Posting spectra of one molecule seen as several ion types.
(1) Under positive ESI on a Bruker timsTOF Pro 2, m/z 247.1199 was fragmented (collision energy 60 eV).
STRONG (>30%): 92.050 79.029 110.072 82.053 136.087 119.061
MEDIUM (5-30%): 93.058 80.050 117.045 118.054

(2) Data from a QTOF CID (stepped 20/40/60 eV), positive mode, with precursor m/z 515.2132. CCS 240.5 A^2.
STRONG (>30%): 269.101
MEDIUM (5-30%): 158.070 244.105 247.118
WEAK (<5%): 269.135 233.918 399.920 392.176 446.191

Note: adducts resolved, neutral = 246.1126 from 247.1199 as [M+H]+, 246.1120 from 515.2132 as [2M+Na]+.
formula: C12H14N4O2
fragments: from the [M+H]+ precursor, 136.087 C7H10N3+, 119.061 C7H7N2+, 82.053 C4H6N2+, 80.050 C5H6N+, 79.029 C4H3N2+
smiles: O=C(NCC#CCO)Nc1ccc(C2CC2)nn1
name: 1-(6-cyclopropylpyridazin-3-yl)-3-(4-hydroxybut-2-yn-1-yl)urea
